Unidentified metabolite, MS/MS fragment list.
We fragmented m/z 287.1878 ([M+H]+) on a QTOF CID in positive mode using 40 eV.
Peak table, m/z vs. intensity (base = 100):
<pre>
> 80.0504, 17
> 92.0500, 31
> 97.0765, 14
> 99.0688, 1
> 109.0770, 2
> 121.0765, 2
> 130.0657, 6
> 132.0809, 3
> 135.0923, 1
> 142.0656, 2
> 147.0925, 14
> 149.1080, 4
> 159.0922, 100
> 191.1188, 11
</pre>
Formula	C16H22N4O
Smiles	COC1CC(c2nc(C)c(C)[nH]2)N(Cc2ccccn2)C1
